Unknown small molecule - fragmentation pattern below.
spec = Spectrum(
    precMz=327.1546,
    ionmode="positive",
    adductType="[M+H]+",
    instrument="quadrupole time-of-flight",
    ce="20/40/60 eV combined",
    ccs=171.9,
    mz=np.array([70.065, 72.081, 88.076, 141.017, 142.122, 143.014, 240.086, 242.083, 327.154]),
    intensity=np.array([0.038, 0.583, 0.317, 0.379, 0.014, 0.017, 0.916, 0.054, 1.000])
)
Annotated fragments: 240.086 C12H15FNOS+, 141.017 C7H6FS+, 88.076 C4H10NO+, 72.081 C4H10N+, 70.065 C4H8N+
Losses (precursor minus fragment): C4H9NO (morpholine) to 240.086
What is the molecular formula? C16H23FN2O2S
Which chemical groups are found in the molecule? amide; tertiary amine; thioether; benzene ring; morpholine; aryl fluoride
2D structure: Fc1ccc(SCC(=O)NCC(C)(C)N2CCOCC2)cc1
